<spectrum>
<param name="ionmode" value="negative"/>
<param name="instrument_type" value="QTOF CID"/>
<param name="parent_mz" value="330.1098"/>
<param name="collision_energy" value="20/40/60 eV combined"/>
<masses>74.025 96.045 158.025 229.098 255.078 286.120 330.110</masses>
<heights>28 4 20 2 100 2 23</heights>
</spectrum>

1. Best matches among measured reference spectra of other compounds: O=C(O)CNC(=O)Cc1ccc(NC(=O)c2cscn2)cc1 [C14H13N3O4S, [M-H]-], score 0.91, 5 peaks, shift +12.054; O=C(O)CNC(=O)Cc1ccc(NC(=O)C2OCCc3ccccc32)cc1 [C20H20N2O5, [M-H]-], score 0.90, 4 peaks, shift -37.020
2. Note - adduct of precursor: [M-H]-
3. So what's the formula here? C16H17N3O5
4. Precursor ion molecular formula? C16H16N3O5-
5. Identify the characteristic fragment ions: 74.025 = glycinate
6. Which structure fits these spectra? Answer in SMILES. Cc1nc(C)c(C(=O)Nc2ccc(CC(=O)NCC(=O)O)cc2)o1
